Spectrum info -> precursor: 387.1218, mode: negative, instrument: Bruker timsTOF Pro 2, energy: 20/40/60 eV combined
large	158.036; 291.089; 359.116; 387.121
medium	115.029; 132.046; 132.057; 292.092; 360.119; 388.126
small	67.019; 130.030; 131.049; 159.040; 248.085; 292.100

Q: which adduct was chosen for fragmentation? [M-H]-. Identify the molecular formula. C20H16N6O3. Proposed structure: c1(C(=O)Nc2cc(C(=O)Nc3cccc(-n4cnnn4)c3)ccc2C)ccco1.
